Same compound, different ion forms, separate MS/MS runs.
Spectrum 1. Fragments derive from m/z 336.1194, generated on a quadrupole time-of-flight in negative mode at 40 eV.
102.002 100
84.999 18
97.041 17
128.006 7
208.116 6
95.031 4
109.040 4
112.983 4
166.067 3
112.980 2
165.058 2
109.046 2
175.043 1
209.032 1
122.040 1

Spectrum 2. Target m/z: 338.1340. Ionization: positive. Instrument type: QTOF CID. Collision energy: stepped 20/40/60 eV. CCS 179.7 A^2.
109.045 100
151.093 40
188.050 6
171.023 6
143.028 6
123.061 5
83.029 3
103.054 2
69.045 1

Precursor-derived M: 337.1267 from 336.1194 as [M-H]-, 337.1267 from 338.1340 as [M+H]+.
Formula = C16H20FN3O2S
Fragments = from the [M+H]+ precursor, 151.093 C10H12F+; 143.028 C5H7N2OS+; 109.045 C7H6F+
Smiles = Cc1noc(CSCC(=O)NC(c2ccc(F)cc2)C(C)C)n1
